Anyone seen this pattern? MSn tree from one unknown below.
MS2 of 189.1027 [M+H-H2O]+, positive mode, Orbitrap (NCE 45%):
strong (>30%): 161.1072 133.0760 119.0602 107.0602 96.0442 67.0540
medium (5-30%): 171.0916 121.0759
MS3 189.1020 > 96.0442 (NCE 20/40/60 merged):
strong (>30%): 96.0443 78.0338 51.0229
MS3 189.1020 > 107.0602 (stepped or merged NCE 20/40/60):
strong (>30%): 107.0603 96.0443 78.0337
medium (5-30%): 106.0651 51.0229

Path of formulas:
C11H13N2O+ -(C6H7N)-> C5H6NO+
C11H13N2O+ -(C5H6O)-> C6H7N2+
1. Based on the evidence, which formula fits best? C11H14N2O2
2. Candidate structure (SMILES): C1CC(C(=O)O)CN(c2ccccn2)C1
